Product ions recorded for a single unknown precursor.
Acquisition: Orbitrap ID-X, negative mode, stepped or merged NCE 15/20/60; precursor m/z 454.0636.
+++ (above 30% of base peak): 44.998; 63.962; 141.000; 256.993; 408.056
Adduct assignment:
[M+HCOO]-
Give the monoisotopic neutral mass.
409.0654
Which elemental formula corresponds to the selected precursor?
C19H20NO8S2-
Give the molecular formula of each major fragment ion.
44.998 CHO2-
m/z 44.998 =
CHO2-
The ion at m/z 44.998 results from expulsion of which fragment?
C18H19NO6S2
What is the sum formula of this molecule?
C18H19NO6S2
Q: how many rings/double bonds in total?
10
Key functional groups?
secondary amine; benzene ring
Inferred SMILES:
O=S1(=O)CC(NCc2ccc3c(c2)OCO3)C(S(=O)(=O)c2ccccc2)C1
